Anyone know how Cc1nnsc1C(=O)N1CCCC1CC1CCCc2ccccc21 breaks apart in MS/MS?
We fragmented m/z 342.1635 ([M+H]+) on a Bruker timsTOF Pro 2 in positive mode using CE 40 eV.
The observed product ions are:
{"masses": [68.0503, 70.0657, 84.0814, 91.0548, 98.0605, 98.9903, 101.0062, 101.0172, 115.0547, 116.0619, 117.0702, 129.0703, 131.0859, 143.0859, 145.1015, 157.1015, 242.1543], "heights": [2, 48, 3, 12, 89, 8, 2, 4, 2, 3, 14, 8, 100, 6, 2, 5, 7], "ann": ["C4H6N+", "C4H8N+", "C5H10N+", "C7H7+", "C5H8NO+", "", "", "C3H5N2S+", "C9H7+", "C9H8+", "C9H9+", "C10H9+", "C10H11+", "C11H11+", "C11H13+", "C12H13+", "C16H20NO+"]}
CCS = 177.1
